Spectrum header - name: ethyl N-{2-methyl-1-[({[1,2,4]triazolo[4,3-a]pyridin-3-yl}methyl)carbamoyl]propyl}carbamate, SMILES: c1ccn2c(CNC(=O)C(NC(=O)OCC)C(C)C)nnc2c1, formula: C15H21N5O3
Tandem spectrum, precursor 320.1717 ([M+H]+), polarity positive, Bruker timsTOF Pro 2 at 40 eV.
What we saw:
strong (>30%): 120.056 132.056 149.083
medium (5-30%): 72.081 98.061 116.072 144.102
